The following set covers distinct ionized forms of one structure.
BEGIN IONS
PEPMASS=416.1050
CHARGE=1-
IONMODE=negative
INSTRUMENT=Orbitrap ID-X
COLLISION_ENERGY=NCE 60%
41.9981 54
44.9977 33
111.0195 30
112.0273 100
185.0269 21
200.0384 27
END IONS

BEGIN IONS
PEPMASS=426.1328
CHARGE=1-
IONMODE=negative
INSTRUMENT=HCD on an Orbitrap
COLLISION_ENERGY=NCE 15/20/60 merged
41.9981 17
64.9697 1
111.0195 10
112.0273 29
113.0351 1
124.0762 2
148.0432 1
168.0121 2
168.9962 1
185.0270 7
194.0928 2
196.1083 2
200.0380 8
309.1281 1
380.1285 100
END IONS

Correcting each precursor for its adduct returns 381.1356 from 416.1050 as [M+Cl]-; 381.1346 from 426.1328 as [M+HCOO]-.
Question: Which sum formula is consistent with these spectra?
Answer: C17H23N3O5S
Question: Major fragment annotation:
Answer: from the [M+HCOO]- precursor, 380.1285 C17H22N3O5S-; 200.0380 C8H10NO3S-; 112.0273 C4H4N2O2-; 111.0195 C4H3N2O2-; 41.9981 CNO-
Question: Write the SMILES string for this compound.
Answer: COCc1ccccc1S(=O)(=O)N1CCC(C2(C)NC(=O)NC2=O)CC1
